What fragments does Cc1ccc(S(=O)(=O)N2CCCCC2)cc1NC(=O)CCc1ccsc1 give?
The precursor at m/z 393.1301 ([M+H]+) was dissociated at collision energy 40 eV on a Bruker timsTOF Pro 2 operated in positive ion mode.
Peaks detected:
(84.081, 100.0%) "C5H10N+"
(97.011, 17.4%) "C5H5S+"
(106.065, 22.5%) "C7H8N+"
(201.062, 16.1%)
(202.068, 34.9%) "C12H12NS+"
(216.084, 31.8%) "C13H14NS+"
(229.055, 15.2%) "C13H11NOS+"
(244.079, 14.6%) "C14H14NOS+"
